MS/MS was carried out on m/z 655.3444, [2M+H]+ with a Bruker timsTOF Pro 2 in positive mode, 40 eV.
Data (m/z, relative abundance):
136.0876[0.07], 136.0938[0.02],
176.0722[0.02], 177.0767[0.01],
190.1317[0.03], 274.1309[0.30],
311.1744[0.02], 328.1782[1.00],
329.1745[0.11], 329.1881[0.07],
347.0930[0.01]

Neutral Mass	327.1695
Formula	C17H21N5O2
Groups	amide; pyridine
Smiles	O=C(NCCc1nnc2n1CCC2)c1ccc(OCC2CC2)nc1
